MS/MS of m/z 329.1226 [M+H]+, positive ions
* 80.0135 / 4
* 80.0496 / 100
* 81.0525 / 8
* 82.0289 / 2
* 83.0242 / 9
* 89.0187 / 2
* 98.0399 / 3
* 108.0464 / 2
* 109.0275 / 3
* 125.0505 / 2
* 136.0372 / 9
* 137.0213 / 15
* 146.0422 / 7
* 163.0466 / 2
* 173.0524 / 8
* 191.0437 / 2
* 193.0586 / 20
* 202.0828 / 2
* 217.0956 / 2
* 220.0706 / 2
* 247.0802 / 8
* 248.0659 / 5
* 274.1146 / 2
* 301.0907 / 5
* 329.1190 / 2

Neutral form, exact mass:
328.1147
Composition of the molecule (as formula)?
C14H15F3N4O2
Identity:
1-[3-(3-methyl-1,2,4-oxadiazol-5-yl)-3-(trifluoromethyl)pyrrolidine-1-carbonyl]cyclobutane-1-carbonitrile
Annotated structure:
Cc1noc(C2(C(F)(F)F)CCN(C(=O)C3(C#N)CCC3)C2)n1
Which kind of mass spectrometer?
Bruker timsTOF Pro 2
CE:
40 eV
CCS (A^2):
162.5
